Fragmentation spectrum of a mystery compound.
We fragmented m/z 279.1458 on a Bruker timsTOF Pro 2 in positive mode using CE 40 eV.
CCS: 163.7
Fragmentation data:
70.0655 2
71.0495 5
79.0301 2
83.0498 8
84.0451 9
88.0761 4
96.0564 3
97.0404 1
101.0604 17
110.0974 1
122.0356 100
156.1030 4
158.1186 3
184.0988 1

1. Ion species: [M+H]+
2. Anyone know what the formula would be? C13H18N4O3
3. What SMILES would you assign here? CC1CN(C(=O)Nc2cccnn2)CC2(CCOC2)O1
4. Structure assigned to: 7-methyl-N-(pyridazin-3-yl)-2,6-dioxa-9-azaspiro[4.5]decane-9-carboxamide
